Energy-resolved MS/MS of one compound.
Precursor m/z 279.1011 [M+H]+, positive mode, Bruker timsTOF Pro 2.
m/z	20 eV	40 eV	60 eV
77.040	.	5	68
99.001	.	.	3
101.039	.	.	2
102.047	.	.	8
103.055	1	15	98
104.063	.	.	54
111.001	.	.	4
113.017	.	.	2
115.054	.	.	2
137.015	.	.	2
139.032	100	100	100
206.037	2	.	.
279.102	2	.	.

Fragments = 139.032 C8H8Cl+; 104.063 C8H8+; 103.055 C8H7+; 77.040 C6H5+
Formula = C13H15ClN4O
Smiles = Cc1cc(Cl)ccc1Cn1cc(C(=O)N(C)C)nn1
Name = 1-[(4-chloro-2-methylphenyl)methyl]-N,N-dimethyl-1H-1,2,3-triazole-4-carboxamide
